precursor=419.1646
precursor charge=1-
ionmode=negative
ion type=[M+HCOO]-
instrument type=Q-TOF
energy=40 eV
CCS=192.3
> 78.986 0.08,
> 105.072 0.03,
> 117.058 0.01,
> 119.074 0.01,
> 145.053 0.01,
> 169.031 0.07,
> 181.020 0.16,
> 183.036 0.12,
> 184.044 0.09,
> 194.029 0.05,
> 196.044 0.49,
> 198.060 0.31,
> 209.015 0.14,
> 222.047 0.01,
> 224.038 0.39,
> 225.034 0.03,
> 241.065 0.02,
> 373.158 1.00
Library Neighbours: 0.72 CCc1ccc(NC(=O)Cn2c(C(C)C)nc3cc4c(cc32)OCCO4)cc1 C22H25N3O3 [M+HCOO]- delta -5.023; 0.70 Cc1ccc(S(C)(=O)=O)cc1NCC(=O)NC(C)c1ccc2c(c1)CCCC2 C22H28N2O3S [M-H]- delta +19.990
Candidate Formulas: C20H26N2O3S (0.0 ppm), C16H30F3O2PS (+2.1 ppm), C12H31ClN6OS2 (-6.8 ppm); 89 CHNOPSFCl formulas within 10 ppm
Formula: C20H26N2O3S
Fragments: 373.158 C20H25N2O3S-; 224.038 C10H10NO3S-; 198.060 C9H12NO2S-; 196.044 C9H10NO2S-; 184.044 C8H10NO2S-; 183.036 C8H9NO2S-; 181.020 C8H7NO2S-; 78.986 CH3O2S-
Smiles: CCc1ccc(C(C)NC(=O)CNc2cc(S(C)(=O)=O)ccc2C)cc1
Name: N-[1-(4-ethylphenyl)ethyl]-2-[(5-methanesulfonyl-2-methylphenyl)amino]acetamide
